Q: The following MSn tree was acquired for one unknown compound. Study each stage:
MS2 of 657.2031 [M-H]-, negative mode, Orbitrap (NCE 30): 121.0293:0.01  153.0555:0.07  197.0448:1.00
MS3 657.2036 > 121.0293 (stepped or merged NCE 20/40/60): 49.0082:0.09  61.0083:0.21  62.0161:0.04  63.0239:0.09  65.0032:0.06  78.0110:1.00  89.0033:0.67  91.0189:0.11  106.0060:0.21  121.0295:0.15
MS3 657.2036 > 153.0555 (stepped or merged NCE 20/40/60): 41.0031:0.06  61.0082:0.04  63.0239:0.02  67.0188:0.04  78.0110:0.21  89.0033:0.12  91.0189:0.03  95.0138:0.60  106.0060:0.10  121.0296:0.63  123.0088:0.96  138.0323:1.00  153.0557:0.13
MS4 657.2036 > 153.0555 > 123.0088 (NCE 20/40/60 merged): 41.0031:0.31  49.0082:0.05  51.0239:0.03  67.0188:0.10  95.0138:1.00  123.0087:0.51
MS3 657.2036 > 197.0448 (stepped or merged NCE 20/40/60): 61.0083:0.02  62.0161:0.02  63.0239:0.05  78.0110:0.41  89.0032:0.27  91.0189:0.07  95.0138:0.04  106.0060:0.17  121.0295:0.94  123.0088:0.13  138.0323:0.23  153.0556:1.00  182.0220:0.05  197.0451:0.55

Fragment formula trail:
C29H37O17- -(C22H32O15)-> C7H5O2-
C29H37O17- -(C21H28O14)-> C8H9O3- -(C2H6)-> C6H3O3-
C29H37O17- -(C20H28O12)-> C9H9O5-
{"formula": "C29H38O17", "class": "Hydrolyzable tannins", "smiles": "COc1cc(C(=O)OCC2(O)COC(OCC3OC(Oc4c(OC)cc(CO)cc4OC)C(O)C(O)C3O)C2O)cc(OC)c1O"}
